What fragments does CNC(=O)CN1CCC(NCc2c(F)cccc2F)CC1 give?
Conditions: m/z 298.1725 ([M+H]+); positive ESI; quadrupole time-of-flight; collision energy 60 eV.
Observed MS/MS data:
80.050/0.07;81.058/0.05;84.081/0.22;94.066/0.07;96.081/1.00;124.076/0.07;127.036/0.68.
